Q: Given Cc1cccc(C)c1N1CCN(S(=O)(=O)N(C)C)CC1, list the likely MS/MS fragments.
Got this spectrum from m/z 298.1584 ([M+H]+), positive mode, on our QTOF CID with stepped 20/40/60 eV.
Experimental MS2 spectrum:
# Strong, above 30% of base peak
148.1126 [C10H14N+], 298.1587 [C14H24N3O2S+]
# Medium, 5-30%
105.0700 [C8H9+], 132.0810 [C9H10N+], 133.0887 [C9H11N+], 189.1390 [C12H17N2+], 190.1466 [C12H18N2+]
# Weak, below 5%
146.0967 [C10H12N+]
